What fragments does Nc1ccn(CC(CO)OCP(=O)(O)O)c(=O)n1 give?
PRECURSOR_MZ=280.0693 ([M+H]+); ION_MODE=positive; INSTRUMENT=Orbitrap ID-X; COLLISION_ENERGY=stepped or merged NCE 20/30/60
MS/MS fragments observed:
Abundant (over 30%): 112.0503 [C4H6N3O+] 168.0767 [C7H10N3O2+] 262.0590 [C8H13N3O5P+] 280.0699 [C8H15N3O6P+]. Less abundant (5 to 30%): 57.0333 [C3H5O+] 64.9785 [H2O2P+] 69.0445 [C3H5N2+] 81.0445 [C4H5N2+] 95.0238 [C4H3N2O+] 112.9994 [CH6O4P+] 214.0378 [C7H9N3O3P+] 244.0485 [C8H11N3O4P+].
